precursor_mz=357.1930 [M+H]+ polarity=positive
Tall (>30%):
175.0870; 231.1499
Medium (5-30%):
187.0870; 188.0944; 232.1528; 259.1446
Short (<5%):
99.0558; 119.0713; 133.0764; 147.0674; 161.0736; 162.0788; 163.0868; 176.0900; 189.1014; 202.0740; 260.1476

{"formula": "C19H24N4O3", "rdbe": "10", "smiles": "CCCCC(Nc1ccc2c(c1)NC(=O)CC2)C(=O)Nc1cc(C)on1", "name": "N-(5-methyl-1,2-oxazol-3-yl)-2-[(2-oxo-1,2,3,4-tetrahydroquinolin-7-yl)amino]hexanamide", "instrument": "Bruker timsTOF Pro 2", "collision_energy": "20/40/60 eV combined", "ccs": "193.8"}
